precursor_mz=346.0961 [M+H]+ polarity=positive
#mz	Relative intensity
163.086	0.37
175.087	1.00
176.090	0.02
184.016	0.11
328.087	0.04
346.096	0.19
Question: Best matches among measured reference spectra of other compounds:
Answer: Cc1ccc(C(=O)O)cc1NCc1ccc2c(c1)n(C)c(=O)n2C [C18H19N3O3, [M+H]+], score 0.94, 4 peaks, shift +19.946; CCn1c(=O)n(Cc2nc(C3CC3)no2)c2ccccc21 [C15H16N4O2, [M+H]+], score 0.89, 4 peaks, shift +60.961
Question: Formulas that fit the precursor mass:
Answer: C11H19F3N3O2PS (+0.2 ppm), C17H16ClN3O3 (+2.3 ppm), C16H16N3O4P (+2.8 ppm); 43 CHNOPSFCl formulas within 5 ppm
Question: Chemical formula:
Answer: C17H16ClN3O3
Question: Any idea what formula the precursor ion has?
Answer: C17H17ClN3O3+
Question: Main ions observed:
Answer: 184.016 C8H7ClNO2+; 175.087 C10H11N2O+; 163.086 C9H11N2O+
Question: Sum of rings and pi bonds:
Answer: 11
Question: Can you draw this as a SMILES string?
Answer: Cn1c(=O)n(C)c2cc(CNc3ccc(Cl)c(C(=O)O)c3)ccc21
Question: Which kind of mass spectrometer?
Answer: Orbitrap ID-X
Question: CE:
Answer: NCE 20%
